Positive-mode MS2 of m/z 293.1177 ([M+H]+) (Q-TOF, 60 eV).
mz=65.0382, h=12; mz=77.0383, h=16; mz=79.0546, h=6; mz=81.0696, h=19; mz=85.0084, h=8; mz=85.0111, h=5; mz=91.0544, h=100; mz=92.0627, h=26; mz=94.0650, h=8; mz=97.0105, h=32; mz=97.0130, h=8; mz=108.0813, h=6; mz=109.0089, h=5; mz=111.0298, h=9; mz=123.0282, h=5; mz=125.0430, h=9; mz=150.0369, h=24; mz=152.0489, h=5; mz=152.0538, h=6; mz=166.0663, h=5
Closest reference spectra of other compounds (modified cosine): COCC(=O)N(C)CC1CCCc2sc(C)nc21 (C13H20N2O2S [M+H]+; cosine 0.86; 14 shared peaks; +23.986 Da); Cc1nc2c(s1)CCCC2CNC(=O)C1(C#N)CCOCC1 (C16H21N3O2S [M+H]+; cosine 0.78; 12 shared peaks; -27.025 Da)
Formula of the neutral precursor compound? C12H16N6OS
Hydrogen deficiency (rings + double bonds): 8
Deduced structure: Cc1nc2c(s1)CCCC2CNC(=O)Cn1cnnn1
